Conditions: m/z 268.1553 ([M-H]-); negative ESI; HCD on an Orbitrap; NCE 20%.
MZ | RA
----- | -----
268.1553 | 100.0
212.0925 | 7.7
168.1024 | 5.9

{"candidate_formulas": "C14H23NO4 (-0.5 ppm), C9H24ClN5O2 (+2.7 ppm), C11H24FNO5 (-4.7 ppm); 7 CHNOPSFCl formulas within 5 ppm", "formula": "C14H23NO4", "neutral_losses": "C4H8 (butene) to 212.0925, C5H8O2 (a Boc group, as isobutene + CO2) to 168.1024", "smiles": "CC(C)(C)OC(=O)N1CCC2(CC1)CC(C(=O)O)C2"}
